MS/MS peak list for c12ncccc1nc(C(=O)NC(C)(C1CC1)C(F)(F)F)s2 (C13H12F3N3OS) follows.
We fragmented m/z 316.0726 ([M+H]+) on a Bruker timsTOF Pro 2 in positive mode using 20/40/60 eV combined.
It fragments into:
| m/z | rel. int. |
|---|---|
| 76.0179 | 51 |
| 97.0450 | 47 |
| 103.0292 | 375 |
| 110.0062 | 40 |
| 117.0513 | 24 |
| 137.0171 | 999 |
| 139.0129 | 51 |
| 316.0732 | 839 |
Ion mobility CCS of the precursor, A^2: 172.7
